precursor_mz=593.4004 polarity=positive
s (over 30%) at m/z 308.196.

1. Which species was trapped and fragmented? [2M+Na]+
2. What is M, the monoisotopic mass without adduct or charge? 285.2052
3. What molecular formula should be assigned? C14H27N3O3
4. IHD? 3
5. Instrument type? Bruker timsTOF Pro 2
6. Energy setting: stepped 20/40/60 eV
7. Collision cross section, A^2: 250.7
